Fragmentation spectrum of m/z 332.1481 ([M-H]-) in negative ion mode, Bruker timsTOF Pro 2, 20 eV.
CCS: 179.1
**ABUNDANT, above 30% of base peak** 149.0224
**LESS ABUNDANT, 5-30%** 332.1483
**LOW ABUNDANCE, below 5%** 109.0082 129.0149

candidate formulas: C16H22F3NO3 (+0.6 ppm), C9H22F3N7OS (-1.5 ppm), C12H24N5O4P (-3.6 ppm); 38 CHNOPSFCl formulas within 10 ppm
formula: C16H22F3NO3
fragments: 149.0224 C6H4F3O-
groups: amide, methoxy, furan, trifluoromethyl
smiles: CCC1(CC)C(NC(=O)c2cc(C)oc2C(F)(F)F)CC1OC
